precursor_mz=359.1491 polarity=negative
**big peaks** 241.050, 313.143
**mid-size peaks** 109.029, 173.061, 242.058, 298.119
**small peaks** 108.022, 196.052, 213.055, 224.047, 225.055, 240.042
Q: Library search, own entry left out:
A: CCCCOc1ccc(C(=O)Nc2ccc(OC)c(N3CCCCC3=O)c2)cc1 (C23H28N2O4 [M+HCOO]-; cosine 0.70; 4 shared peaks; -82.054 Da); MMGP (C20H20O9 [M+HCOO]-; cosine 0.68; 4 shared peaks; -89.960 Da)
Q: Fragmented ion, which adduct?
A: [M+HCOO]-
Q: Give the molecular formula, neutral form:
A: C19H22O4
Q: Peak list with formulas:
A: 313.143 C19H21O4-, 241.050 C14H9O4-, 109.029 C6H5O2-
Q: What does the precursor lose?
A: CH2O2 (formic acid from the adduct) to 313.143
Q: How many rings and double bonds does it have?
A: 9
Q: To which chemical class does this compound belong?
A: Lignans, neolignans and related compounds / Aryltetralin lignans
Q: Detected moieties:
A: phenol; methoxy; benzene ring
Q: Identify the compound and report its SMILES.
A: COc1cc2c(cc1O)C(c1ccc(O)c(O)c1)C(C)C(C)C2
Q: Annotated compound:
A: (+)-(7'S,8S,8'S)-3',4,4'-trihydroxy-5-methoxy-2,7'-cyclolignan
Q: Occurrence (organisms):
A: Machilus robusta
Q: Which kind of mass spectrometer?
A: Orbitrap ID-X, MSn scans merged into one pseudo-MS2
Q: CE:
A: stepped or merged NCE 15/20/40/60
